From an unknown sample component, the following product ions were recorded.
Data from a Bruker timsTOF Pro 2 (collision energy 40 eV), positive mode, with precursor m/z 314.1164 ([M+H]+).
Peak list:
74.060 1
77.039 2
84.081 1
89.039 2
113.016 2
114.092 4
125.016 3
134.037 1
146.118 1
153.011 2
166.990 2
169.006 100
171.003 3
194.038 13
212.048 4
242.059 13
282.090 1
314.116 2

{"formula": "C15H20ClNO4", "smiles": "COCC1(C)CN(Cc2c(Cl)cccc2C(=O)O)CCO1"}
